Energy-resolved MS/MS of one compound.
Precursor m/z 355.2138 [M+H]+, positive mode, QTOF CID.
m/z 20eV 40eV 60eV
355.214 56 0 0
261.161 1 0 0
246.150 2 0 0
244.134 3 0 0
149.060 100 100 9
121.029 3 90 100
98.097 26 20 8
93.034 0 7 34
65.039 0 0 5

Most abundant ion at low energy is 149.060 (C9H9O2+); at high energy it is 121.029 (C7H5O2+).
{"fragments": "149.060 C9H9O2+; 121.029 C7H5O2+; 98.097 C6H12N+; 93.034 C6H5O+", "formula": "C20H26N4O2", "smiles": "c1(C(=O)N(Cc2cncnc2)C2CCCNCC2)ccc(OCC)cc1", "name": "N-(azepan-4-yl)-4-ethoxy-N-[(pyrimidin-5-yl)methyl]benzamide"}
